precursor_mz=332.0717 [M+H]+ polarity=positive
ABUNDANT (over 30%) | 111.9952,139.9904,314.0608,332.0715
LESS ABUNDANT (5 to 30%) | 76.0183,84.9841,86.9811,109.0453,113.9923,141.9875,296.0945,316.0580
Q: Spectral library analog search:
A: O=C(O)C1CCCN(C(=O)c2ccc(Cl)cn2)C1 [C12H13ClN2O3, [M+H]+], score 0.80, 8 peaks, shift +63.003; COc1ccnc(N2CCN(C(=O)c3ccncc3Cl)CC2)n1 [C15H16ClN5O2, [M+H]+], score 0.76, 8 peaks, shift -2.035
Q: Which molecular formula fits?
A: C15H11ClFN5O
Q: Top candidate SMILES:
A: O=C(Nc1n[nH]c(Cc2cccc(F)c2)n1)c1ccncc1Cl
Q: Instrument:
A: Bruker timsTOF Pro 2
Q: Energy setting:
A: 20/40/60 eV combined
Q: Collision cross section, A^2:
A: 177.9
